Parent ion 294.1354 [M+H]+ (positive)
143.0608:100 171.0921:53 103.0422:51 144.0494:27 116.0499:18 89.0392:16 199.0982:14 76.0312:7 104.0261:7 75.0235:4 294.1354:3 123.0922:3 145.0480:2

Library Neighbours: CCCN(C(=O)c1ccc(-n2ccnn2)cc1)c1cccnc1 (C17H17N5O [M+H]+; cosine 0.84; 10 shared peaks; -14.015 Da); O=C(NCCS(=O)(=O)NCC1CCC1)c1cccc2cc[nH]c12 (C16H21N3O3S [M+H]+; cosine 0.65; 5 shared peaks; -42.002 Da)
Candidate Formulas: C16H15N5O (+1.6 ppm), C12H20FNO6 (+2.2 ppm), C14H20N3O2P (-4.1 ppm), C8H19F4N5S (-5.5 ppm); 22 CHNOPSFCl formulas within 10 ppm
Formula: C16H15N5O
Precursor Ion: C16H16N5O+
Fragments: 199.0982 C11H11N4+, 171.0921 C11H11N2+, 116.0499 C8H6N+, 103.0422 C7H5N+, 89.0392 C7H5+
Smiles: O=C(c1ccc(-n2ccnn2)cc1)N(CC)c1ccncc1
Instrument: Bruker timsTOF Pro 2
Collision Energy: stepped 20/40/60 eV
Ccs: 175.8
